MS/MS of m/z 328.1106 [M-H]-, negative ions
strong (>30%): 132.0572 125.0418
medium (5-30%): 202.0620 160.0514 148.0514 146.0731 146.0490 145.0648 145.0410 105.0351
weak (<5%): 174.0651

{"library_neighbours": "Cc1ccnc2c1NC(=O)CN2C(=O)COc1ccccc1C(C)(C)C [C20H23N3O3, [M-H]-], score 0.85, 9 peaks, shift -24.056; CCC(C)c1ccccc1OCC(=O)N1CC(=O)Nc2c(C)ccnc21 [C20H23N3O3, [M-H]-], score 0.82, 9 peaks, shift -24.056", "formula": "C17H16FN3O3", "fragments": "160.0514 C8H6N3O-, 146.0490 C8H6N2O-, 132.0572 C7H6N3-, 125.0418 C7H6FO-, 105.0351 C7H5O-", "smiles": "Cc1ccc(F)c(OCC(=O)N2CC(=O)Nc3c(C)ccnc32)c1", "instrument": "Bruker timsTOF Pro 2", "collision_energy": "60 eV", "ccs": "175.1"}
